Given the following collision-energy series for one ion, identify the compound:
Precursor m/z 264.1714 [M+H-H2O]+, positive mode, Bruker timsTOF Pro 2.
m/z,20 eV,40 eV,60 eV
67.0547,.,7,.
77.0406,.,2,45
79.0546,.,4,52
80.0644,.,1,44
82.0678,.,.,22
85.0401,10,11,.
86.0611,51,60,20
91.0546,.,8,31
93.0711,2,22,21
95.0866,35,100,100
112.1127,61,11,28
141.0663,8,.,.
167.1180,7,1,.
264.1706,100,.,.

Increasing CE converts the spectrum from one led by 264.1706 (C14H22N3O2+) to one led by 95.0866 (C7H11+).
Question: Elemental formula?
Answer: C14H23N3O3
Question: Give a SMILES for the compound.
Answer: CCc1onc(C)c1NC(=O)NCC1(O)CCCCC1
